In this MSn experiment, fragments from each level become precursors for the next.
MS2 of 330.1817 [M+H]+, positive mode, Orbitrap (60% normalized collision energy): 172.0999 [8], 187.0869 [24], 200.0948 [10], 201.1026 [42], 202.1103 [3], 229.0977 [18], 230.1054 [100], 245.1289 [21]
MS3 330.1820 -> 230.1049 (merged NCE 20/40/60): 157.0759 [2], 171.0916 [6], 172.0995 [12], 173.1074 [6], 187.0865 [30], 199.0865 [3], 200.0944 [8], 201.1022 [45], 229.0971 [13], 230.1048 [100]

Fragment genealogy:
C18H24N3O3+ -(C5H10NO)-> C13H14N2O2+
formula	C18H23N3O3
smiles	COc1cc(OC)c2nc(C)c3c(c2c1)CN(C(=O)NC(C)C)C3
